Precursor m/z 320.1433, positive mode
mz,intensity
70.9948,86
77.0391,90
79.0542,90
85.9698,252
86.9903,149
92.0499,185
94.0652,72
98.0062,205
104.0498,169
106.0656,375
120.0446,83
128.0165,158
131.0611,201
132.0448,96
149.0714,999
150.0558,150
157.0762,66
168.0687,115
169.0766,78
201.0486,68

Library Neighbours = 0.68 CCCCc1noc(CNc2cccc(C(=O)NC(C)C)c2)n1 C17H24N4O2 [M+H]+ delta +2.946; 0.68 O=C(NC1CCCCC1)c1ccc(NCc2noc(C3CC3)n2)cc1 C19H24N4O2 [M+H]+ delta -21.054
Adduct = [M+H]+
Formula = C16H21N3O2S
Diagnostic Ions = 77.0391 = phenyl
Rdbe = 8
Groups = amide; alcohol; aniline nitrogen; benzene ring; thiazole
Smiles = CC(C)(C)NC(=O)c1cccc(NCc2nc(CO)cs2)c1
Instrument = Bruker timsTOF Pro 2
Collision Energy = 60 eV
Ccs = 175.4
